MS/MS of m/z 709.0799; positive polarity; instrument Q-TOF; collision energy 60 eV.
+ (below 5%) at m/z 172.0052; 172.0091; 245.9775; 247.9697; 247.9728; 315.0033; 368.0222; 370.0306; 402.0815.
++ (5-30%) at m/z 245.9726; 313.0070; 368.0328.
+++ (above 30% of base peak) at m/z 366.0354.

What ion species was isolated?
[2M+Na]+
Which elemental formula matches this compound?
C16H13N3O2S2
Which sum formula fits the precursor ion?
C32H26N6NaO4S4+
What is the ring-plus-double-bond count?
12
Molecular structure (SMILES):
n1c(N(CCC#N)S(=O)(=O)c2ccccc2)sc2ccccc12
